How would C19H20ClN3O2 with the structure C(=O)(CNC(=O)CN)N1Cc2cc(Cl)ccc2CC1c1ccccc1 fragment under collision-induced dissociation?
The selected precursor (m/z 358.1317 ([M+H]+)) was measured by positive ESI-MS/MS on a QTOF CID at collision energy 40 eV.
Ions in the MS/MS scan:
<peaks>
• 87.056 — 81 (C3H7N2O+)
• 115.054 — 138 (C9H7+)
• 149.015 — 361 (C9H6Cl+)
• 191.086 — 126 (C15H11+)
• 192.094 — 892 (C15H12+)
• 212.039 — 36 (C14H9Cl+)
• 227.063 — 999 (C15H12Cl+)
• 244.089 — 53 (C15H15ClN+)
</peaks>
